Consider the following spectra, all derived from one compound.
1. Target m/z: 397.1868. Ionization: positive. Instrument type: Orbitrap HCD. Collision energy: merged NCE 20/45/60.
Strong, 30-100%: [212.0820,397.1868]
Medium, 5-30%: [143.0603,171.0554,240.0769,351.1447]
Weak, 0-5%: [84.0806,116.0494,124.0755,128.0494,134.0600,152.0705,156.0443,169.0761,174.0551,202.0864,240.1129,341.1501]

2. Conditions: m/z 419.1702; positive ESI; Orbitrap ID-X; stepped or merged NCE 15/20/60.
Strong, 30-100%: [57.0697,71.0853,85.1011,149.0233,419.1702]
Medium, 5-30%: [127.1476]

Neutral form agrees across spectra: 396.1795 from 397.1868 as [M+H]+; 396.1810 from 419.1702 as [M+Na]+.
formula: C21H24N4O4
fragments: from the [M+Na]+ precursor, 149.0233 C8H5O3+, 85.1011 C6H13+, 71.0853 C5H11+, 57.0697 C4H9+
smiles: CCOC(=O)C1CCCN(C(=O)Cn2ccc3ccc(-c4nnc(C)o4)cc32)C1
name: ETHYL 1-{2-[6-(5-METHYL-1,3,4-OXADIAZOL-2-YL)-1H-INDOL-1-YL]ACETYL}PIPERIDINE-3-CARBOXYLATE
